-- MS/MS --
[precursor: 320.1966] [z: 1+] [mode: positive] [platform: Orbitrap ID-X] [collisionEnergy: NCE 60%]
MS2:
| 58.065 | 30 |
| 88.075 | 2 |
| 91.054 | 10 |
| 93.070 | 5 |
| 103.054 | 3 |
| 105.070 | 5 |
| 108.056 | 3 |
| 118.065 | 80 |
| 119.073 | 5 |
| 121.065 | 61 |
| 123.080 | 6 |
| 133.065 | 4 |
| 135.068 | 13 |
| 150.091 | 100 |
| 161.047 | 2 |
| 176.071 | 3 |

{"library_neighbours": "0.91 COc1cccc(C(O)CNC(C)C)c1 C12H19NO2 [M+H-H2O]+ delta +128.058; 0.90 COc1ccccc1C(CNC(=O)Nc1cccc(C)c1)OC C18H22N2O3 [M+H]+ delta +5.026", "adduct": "[M+H]+", "candidate_formulas": "C15H27F2N3S (-0.2 ppm), C17H25N3O3 (-0.8 ppm), C12H25F4N3O2 (+3.2 ppm), C10H22FN9O2 (+4.0 ppm), C17H28ClF2N (+4.7 ppm); 9 CHNOPSFCl formulas within 5 ppm", "formula": "C17H25N3O3", "fragments": "150.091 C9H12NO+, 135.068 C8H9NO+, 123.080 C8H11O+, 121.065 C8H9O+, 119.073 C8H9N+, 118.065 C8H8N+, 91.054 C7H7+, 58.065 C3H8N+", "groups": "methoxy, tertiary amine, urea, benzene ring, morpholine", "smiles": "c1ccc(C(CNC(=O)NC2CC2)N2CCOCC2)c(OC)c1"}
